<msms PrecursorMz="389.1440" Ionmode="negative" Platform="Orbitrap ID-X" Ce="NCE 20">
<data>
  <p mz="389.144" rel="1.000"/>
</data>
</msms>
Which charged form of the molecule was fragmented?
[M-H]-
Deduce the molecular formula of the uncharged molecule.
C22H22N4OS
Formula, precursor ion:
C22H21N4OS-
